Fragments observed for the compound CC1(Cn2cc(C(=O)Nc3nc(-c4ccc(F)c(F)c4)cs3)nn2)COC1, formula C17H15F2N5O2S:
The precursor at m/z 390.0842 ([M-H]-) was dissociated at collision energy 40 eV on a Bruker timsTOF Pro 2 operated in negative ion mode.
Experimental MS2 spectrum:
210.0074=100; 235.0149=67; 196.0038=24; 218.0536=12; 249.0175=12; 168.9925=10; 203.0423=9; 208.9994=8; 234.0075=3; 71.9905=3; 246.0484=3; 182.9959=2
Collision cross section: 199.7
